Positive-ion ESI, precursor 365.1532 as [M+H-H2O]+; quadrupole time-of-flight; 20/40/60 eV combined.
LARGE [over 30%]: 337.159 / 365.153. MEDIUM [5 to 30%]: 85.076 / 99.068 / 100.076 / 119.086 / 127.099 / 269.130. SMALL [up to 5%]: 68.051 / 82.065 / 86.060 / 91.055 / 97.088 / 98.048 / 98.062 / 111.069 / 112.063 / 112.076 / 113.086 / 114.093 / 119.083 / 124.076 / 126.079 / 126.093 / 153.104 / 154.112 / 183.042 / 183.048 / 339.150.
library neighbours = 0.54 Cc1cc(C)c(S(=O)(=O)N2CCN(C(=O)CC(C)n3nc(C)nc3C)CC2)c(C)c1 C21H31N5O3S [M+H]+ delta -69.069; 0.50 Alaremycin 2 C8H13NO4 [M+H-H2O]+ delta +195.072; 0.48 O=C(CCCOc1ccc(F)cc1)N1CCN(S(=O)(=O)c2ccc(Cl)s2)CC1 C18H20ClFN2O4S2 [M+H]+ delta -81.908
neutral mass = 382.1562
formula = C18H26N2O5S
diagnostic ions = 91.055 = benzyl/tropylium
smiles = CC(C)c1ccc(S(=O)(=O)N2CCN(C(=O)CCCC(=O)O)CC2)cc1
